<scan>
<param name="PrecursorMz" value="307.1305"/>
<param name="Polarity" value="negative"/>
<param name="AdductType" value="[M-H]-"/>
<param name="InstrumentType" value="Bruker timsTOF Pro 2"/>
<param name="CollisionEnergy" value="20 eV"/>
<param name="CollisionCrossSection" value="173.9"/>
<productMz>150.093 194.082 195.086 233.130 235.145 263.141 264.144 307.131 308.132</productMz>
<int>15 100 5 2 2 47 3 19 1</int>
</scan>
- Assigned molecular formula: C15H20N2O5
- Major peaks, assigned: 263.141 C14H19N2O3-; 150.093 C9H12NO-
- Structural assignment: c1c(C(=O)N2CCOCC2C(=O)O)cc(CC(C)C)nc1O
- What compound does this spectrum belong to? 4-[2-hydroxy-6-(2-methylpropyl)pyridine-4-carbonyl]morpholine-3-carboxylic acid
